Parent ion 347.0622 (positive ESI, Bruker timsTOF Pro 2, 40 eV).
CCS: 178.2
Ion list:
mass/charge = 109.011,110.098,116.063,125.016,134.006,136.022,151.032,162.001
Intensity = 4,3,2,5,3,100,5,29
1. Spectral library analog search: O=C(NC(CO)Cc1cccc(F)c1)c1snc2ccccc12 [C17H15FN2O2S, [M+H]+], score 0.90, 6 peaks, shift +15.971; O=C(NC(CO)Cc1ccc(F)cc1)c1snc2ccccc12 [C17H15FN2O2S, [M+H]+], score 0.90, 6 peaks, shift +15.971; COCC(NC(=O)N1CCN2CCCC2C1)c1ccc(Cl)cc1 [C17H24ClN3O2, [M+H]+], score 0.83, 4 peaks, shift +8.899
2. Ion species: [M+H]+
3. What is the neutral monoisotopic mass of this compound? 346.0543
4. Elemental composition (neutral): C17H15ClN2O2S
5. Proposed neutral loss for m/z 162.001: C9H12ClNO
6. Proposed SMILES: O=C(NCC(CO)c1ccc(Cl)cc1)c1snc2ccccc12
